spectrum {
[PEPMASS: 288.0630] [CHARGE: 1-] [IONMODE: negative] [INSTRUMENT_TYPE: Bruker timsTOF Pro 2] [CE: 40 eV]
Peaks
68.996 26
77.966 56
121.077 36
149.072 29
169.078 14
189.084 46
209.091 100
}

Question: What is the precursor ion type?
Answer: [M-H]-
Question: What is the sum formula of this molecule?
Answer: C8H14F3N3O3S
Question: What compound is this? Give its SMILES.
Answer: NS(=O)(=O)N1CCC(C(=O)NCC(F)(F)F)CC1
